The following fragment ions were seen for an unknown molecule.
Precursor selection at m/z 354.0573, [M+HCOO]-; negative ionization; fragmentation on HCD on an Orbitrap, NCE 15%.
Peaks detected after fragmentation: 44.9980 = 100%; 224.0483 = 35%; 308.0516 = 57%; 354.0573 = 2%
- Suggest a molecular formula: C15H16ClNO2S
- Give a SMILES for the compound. O=C(CCc1cccc(Cl)c1)NCC(O)c1cccs1
